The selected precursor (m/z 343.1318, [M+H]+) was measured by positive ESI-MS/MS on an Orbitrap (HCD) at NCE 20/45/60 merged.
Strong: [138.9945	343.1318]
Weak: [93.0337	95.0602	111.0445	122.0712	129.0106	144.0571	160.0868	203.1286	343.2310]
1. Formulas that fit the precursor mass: C13H24F2N2O2S2 (-0.6 ppm), C18H19ClN4O (-0.6 ppm), C10H23ClN6O3S (+1.3 ppm); 36 CHNOPSFCl formulas within 5 ppm
2. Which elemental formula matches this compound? C18H19ClN4O
3. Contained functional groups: amide; benzene ring; pyrrolidine; aryl chloride
4. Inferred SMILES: Cc1ccc(N2CC3CN(C(=O)c4ccccc4Cl)CC3C2)nn1
